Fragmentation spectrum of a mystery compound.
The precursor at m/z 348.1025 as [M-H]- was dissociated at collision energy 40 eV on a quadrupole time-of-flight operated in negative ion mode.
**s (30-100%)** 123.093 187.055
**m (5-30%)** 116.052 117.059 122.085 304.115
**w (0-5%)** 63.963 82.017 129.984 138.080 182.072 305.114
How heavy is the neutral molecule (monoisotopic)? 349.1096. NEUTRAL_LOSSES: CO2 (carbon dioxide) to 304.115. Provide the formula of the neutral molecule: C16H19N3O4S. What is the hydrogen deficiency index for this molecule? 9. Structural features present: carboxylic acid, aniline nitrogen, sulfonamide, benzene ring, imidazole. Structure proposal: CC(C)Cn1cnc(S(=O)(=O)N2CCc3cccc(C(=O)O)c32)c1.
